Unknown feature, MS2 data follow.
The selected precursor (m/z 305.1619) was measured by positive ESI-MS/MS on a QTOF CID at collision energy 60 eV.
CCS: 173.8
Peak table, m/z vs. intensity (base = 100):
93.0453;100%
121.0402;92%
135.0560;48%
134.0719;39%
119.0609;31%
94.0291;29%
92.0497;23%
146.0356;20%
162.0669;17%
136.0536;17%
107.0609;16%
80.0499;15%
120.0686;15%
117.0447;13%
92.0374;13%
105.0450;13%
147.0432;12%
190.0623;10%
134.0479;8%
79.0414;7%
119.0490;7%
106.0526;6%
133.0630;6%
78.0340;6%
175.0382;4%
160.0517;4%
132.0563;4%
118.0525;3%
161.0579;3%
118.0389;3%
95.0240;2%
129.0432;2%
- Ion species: [M+H]+
- Enter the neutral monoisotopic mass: 304.1535
- Determine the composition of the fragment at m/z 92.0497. C6H6N+
- Fragment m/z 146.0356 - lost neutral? C8H17NO2
- Composition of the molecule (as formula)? C15H20N4O3
- Equivalents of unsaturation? 8
- Identity: N-[3-(furan-2-yl)-1-methyl-1H-pyrazol-4-yl]-6-methyl-1,4-oxazepane-4-carboxamide
- Any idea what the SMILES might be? CC1COCCN(C(=O)Nc2cn(C)nc2-c2ccco2)C1
